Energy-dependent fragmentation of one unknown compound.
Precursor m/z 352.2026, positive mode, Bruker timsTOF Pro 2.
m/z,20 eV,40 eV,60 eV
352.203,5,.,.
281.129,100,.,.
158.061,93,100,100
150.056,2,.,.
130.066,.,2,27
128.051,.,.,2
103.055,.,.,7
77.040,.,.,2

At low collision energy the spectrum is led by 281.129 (C17H17N2O2+); at high energy, 158.061 (C10H8NO+) takes over.
1. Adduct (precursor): [M+H]+
2. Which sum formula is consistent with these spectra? C21H25N3O2
3. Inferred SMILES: C(NC(=O)c1cn(C)c2ccccc12)C(c1ccc(C)o1)N1CCCC1
